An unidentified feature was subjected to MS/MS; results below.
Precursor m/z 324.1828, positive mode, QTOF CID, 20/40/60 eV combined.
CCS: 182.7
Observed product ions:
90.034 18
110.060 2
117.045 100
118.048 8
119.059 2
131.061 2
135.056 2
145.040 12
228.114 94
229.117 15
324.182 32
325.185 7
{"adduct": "[M+H]+", "neutral_mass": "323.1746", "fragments": "228.114 C13H14N3O+, 145.040 C8H5N2O+, 117.045 C7H5N2+, 90.034 C6H4N+", "formula": "C18H21N5O", "rdbe": "11", "smiles": "Cc1cc(C)n(CC2CCCN2C(=O)c2ccc(C#N)c(C)n2)n1"}
